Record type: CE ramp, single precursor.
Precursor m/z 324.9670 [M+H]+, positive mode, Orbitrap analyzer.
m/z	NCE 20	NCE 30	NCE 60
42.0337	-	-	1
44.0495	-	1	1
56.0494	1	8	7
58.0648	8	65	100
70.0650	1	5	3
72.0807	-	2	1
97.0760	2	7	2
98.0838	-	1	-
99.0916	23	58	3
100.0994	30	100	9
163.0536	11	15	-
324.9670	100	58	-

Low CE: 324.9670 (C9H14BrN2O2S2+) most intense. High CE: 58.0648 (C3H8N+) most intense.
What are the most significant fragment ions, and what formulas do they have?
163.0536 C5H11N2O2S+; 100.0994 C5H12N2+; 99.0916 C5H11N2+; 58.0648 C3H8N+
Molecular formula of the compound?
C9H13BrN2O2S2
Identify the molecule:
1-[(5-bromo-2-thienyl)sulfonyl]-4-methylpiperazine
Resolved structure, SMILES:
CN1CCN(S(=O)(=O)c2ccc(Br)s2)CC1
